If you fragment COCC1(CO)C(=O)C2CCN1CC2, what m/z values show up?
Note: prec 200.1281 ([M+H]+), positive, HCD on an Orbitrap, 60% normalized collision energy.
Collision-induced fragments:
55.0177/103 | 55.0541/258 | 67.0540/141 | 68.0492/98 | 82.0649/269 | 84.0806/208 | 91.0540/96 | 94.0649/124 | 96.0806/170 | 108.0806/171 | 110.0599/211 | 110.0962/157 | 120.0806/273 | 121.0884/92 | 122.0962/105 | 138.0912/1000
